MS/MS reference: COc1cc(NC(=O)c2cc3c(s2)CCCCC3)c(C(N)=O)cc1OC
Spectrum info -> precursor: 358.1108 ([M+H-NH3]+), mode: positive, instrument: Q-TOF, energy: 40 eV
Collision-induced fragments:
strong (>30%): 179.0530 [C10H11OS+] 206.0452 [C10H8NO4+]
medium (5-30%): 150.0553 [C8H8NO2+] 358.1101 [C19H20NO4S+]
weak (<5%): 163.0266 [C8H5NO3+] 181.0503
